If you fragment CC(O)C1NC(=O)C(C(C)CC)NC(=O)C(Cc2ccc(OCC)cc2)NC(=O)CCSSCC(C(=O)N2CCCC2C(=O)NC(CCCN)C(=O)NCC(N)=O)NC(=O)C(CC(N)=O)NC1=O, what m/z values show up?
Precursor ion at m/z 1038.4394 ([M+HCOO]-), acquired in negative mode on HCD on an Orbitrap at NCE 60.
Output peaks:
73.0405, 1.000 C2H5N2O-; 96.0090, 0.737; 266.1633, 0.889; 284.1723, 0.755
